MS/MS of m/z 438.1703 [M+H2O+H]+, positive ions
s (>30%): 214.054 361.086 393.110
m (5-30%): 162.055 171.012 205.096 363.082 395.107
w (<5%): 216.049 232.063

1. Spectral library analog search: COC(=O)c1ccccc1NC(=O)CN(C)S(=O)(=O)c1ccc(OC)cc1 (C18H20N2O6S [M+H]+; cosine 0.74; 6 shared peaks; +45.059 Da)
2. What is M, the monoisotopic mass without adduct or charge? 419.1515
3. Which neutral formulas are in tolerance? C17H27Cl2F4N3 (+1.5 ppm), C20H25N3O5S (+2.3 ppm), C25H25NO3S (-7.3 ppm), C17H27Cl2N5O3 (+8.0 ppm), C14H23F2N9S2 (+9.2 ppm); 148 CHNOPSFCl formulas within 10 ppm
4. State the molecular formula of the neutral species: C20H25N3O5S
5. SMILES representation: CCOc1ncccc1C(=O)Nc1ccc(OC)c(S(=O)(=O)N2CCCCC2)c1
6. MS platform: Bruker timsTOF Pro 2
7. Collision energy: 20 eV
8. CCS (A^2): 207.7
